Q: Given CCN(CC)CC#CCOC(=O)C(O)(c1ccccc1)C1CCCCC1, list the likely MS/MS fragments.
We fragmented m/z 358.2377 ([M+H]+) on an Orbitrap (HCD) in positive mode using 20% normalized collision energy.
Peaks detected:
{x=54.0333 y=2, x=72.0801 y=2, x=82.0644 y=3, x=96.0801 y=3, x=97.0277 y=4, x=105.0328 y=2, x=124.1113 y=23, x=142.1219 y=11, x=340.2266 y=9, x=358.2372 y=100}
